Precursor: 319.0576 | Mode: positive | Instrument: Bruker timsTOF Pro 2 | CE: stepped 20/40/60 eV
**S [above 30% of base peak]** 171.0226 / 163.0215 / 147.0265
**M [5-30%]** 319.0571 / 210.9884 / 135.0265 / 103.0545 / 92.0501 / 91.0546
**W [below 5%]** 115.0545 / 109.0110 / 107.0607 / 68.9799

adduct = [M+H]+
neutral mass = 318.0497
precursor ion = C15H15N2O2S2+
fragments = 147.0265 C9H7S+; 135.0265 C8H7S+; 92.0501 C6H6N+
formula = C15H14N2O2S2
rdbe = 10
groups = sulfonamide, benzene ring, pyridine, thiophene
smiles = Cc1sc2ccccc2c1S(=O)(=O)NCc1ccccn1
name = 2-methyl-N-[(pyridin-2-yl)methyl]-1-benzothiophene-3-sulfonamide
